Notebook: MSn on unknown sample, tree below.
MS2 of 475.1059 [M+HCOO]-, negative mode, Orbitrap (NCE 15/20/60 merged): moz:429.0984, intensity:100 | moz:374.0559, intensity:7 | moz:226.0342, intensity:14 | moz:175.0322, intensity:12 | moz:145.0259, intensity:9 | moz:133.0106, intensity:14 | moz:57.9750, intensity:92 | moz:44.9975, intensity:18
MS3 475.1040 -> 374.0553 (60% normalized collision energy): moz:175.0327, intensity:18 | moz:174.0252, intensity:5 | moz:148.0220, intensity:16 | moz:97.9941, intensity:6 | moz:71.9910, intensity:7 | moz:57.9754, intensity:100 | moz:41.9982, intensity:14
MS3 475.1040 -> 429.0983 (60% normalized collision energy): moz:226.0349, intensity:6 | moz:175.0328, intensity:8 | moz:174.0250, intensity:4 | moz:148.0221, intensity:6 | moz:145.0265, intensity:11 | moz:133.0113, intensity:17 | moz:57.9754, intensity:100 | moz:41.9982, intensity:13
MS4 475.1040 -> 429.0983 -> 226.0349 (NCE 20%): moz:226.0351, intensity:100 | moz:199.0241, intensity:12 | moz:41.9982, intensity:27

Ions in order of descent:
C22H18F3N4O3S- -(CH2O2)-> C21H16F3N4OS-
{"formula": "C21H17F3N4OS", "smiles": "CCc1nn2c(CNC(=O)c3ccc(C(F)(F)F)cc3)c(-c3ccccc3)nc2s1", "name": "N-({2-ETHYL-6-PHENYLIMIDAZO[2,1-B][1,3,4]THIADIAZOL-5-YL}METHYL)-4-(TRIFLUOROMETHYL)BENZAMIDE"}
